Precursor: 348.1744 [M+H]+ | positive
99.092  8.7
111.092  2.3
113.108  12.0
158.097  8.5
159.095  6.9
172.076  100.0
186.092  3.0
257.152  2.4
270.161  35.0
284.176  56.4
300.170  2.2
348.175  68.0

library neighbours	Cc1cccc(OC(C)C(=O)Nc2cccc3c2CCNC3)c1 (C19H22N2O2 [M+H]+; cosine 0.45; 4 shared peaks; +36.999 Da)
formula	C18H25N3O2S
fragments	284.176 C17H22N3O+; 270.161 C16H20N3O+; 172.076 C11H10NO+
rdbe	8
smiles	CCn1c(C(=O)N2CCN(CCS(C)=O)CC2)cc2ccccc21
instrument	Bruker timsTOF Pro 2
collision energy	20 eV
ccs	189.9
